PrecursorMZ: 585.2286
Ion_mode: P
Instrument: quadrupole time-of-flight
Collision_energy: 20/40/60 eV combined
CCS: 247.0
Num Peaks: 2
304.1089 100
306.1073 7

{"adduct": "[2M+Na]+", "formula": "C13H19N3O2S", "precursor_ion": "C26H38N6NaO4S2+", "fragments": "304.1089 C13H19N3NaO2S+", "rdbe": "6"}
